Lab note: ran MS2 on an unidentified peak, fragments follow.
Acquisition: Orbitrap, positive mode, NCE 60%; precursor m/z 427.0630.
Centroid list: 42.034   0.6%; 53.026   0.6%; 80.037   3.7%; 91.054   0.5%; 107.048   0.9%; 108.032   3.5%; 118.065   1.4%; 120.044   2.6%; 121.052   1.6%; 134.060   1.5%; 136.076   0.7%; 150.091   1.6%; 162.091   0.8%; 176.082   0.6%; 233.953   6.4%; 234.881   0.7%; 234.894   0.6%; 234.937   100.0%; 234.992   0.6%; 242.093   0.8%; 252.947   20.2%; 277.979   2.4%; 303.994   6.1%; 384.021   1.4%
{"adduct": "[M+H]+", "neutral_mass": "426.0553", "precursor_ion": "C16H20IN4O2+", "fragments": "303.994 C9H11IN3O+, 234.937 C5H4IN2O+, 233.953 C5H5IN3+, 108.032 C5H4N2O+, 80.037 C4H4N2+", "formula": "C16H19IN4O2", "rdbe": "9", "groups": "amide; methoxy; aniline nitrogen; benzene ring; piperazine; pyrazole", "smiles": "COc1ccccc1N1CCN(C(=O)c2c(I)cnn2C)CC1"}
